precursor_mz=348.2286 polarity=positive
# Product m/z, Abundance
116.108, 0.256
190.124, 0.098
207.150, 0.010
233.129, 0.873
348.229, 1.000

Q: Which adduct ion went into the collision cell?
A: [M+H]+
Q: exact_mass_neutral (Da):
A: 347.2209
Q: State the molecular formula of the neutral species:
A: C19H29N3O3
Q: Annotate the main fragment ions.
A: 233.129 C13H17N2O2+; 190.124 C12H16NO+; 116.108 C6H14NO+
Q: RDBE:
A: 7
Q: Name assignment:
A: 2-(hydroxymethyl)-N-[1-(3-methoxyphenyl)piperidin-3-yl]-3-methylpyrrolidine-1-carboxamide
Q: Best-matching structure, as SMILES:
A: COc1cccc(N2CCCC(NC(=O)N3CCC(C)C3CO)C2)c1
Q: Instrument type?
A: Bruker timsTOF Pro 2
Q: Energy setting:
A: 20 eV
Q: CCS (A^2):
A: 187.3
